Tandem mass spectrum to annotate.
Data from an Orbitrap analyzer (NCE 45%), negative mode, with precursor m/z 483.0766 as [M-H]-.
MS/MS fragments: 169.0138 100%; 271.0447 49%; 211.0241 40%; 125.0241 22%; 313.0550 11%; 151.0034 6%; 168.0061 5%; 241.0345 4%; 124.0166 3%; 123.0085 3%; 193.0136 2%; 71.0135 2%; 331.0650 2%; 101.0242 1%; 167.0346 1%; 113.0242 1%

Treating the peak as [M-H]- leaves a neutral of 483.0766 + 1.0073 = 484.0839 Da.
My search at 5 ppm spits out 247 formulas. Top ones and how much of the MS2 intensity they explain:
C21H21FO10S -0.1 ppm, 100%
C17H12N10O8 -0.2 ppm, 100%
C20H20O14 -3.0 ppm, 100%
Equal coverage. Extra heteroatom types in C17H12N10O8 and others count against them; C20H20O14 stands (-3.0 ppm, RDBE 11).
Going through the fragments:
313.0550 C13H13O9-, loss of C7H6O5
271.0447 C11H11O8-, loss of C9H8O6
211.0241 C9H7O6-, loss of C11H12O8
169.0138 C7H5O5-, loss of C13H14O9; gallate
168.0061 C7H4O5-, loss of C13H15O9
151.0034 C7H3O4-, loss of C13H16O10
125.0241 C6H5O3-, loss of C14H14O11
Identify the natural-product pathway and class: Shikimates and Phenylpropanoids / Phenolic acids (C6-C1) / Gallotannins
The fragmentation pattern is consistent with O=C(OCC1OC(OC(=O)c2cc(O)c(O)c(O)c2)C(O)C(O)C1O)c1cc(O)c(O)c(O)c1, formula C20H20O14.
Configuration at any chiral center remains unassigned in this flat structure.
